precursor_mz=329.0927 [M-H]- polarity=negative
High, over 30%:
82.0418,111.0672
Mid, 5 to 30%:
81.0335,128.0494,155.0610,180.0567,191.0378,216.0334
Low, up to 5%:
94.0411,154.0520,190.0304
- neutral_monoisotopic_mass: 330.0996
- Which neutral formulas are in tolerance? C15H15ClN6O (+1.2 ppm), C11H16FN6O3P (-1.7 ppm), C18H13F3N2O (+6.0 ppm); 79 CHNOPSFCl formulas within 10 ppm
- Formula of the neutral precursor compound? C15H15ClN6O
- Assign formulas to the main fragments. 216.0334 C11H7ClN3-, 111.0672 C4H7N4-, 82.0418 C3H4N3-
- Give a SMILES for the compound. n1nc[nH]c1CCNC(=O)c1nc(-c2cccc(Cl)c2)[nH]c1C
- Instrument: Bruker timsTOF Pro 2
- CE: 60 eV
- CCS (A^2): 179.2
